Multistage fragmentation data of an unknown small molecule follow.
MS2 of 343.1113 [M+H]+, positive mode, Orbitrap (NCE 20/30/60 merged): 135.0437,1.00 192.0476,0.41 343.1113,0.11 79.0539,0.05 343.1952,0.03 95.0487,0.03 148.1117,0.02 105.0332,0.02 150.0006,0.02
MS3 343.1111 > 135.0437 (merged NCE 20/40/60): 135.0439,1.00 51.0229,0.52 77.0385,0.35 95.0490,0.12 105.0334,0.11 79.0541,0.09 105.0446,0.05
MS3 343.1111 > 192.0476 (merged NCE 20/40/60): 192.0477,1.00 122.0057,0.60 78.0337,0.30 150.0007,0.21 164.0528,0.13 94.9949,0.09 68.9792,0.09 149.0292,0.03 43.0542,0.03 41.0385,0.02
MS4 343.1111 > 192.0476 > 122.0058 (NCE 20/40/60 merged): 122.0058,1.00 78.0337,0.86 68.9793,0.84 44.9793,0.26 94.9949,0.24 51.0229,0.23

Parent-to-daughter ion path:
C18H19N2O3S+ -(C10H12N2OS)-> C8H7O2+
C18H19N2O3S+ -(C8H9NO2)-> C10H10NOS+ -(C4H6O)-> C6H4NS+
- What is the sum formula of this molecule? C18H18N2O3S
- Common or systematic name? N-[(2H-1,3-BENZODIOXOL-5-YL)METHYL]-5-(PROPAN-2-YL)-5H-THIENO[2,3-C]PYRROLE-2-CARBOXAMIDE
- Candidate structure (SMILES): CC(C)n1cc2cc(C(=O)NCc3ccc4c(c3)OCO4)sc2c1
